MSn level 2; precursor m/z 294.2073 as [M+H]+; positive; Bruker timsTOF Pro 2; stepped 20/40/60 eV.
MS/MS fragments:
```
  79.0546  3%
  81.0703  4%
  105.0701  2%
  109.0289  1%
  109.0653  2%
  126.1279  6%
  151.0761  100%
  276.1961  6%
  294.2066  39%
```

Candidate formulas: C10H27N7OS (+0.8 ppm), C17H27NO3 (+3.2 ppm), C15H24FN5 (-5.3 ppm); 10 CHNOPSFCl formulas within 10 ppm. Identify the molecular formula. C17H27NO3. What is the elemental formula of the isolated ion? C17H28NO3+. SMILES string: Cc1oc(C(C)C)cc1C(=O)N1CCC(O)CC(C)(C)C1. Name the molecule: 6,6-dimethyl-1-[2-methyl-5-(propan-2-yl)furan-3-carbonyl]azepan-4-ol.
